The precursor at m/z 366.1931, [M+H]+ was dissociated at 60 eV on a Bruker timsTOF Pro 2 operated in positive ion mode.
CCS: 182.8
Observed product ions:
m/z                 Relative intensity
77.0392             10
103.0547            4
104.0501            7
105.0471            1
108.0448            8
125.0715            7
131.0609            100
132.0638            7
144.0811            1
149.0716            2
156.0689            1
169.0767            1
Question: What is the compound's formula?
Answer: C20H23N5O2
Question: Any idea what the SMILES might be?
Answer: CC(=O)NCc1cc(OC2CCN(Cc3cccc4cn[nH]c34)C2)ccn1
